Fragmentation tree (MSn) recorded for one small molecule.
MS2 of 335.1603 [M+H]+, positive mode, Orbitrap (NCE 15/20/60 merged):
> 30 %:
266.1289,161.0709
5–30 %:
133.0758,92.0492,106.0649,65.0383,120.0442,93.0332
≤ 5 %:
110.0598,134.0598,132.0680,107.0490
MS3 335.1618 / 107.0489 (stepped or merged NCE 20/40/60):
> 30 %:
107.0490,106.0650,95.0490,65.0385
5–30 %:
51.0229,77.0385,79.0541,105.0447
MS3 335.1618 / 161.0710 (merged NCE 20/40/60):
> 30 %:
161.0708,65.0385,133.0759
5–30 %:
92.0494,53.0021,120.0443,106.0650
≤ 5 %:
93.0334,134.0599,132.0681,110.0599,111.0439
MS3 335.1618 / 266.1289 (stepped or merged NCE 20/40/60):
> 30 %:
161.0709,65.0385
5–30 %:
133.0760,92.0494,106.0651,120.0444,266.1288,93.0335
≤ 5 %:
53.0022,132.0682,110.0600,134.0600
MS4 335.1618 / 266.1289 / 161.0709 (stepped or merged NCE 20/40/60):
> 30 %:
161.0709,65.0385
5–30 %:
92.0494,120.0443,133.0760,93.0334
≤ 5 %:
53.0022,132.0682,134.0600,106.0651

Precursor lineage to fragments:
C18H19N6O+, minus C9H10N4 gives C9H9N2O+
C18H19N6O+, minus C2H3N3 gives C16H16N3O+, minus C7H7N gives C9H9N2O+
FORMULA: C18H18N6O
SMILES: n1cnn(Cc2ccc(NC(=O)c3cnc(C)nc3C3CC3)cc2)c1
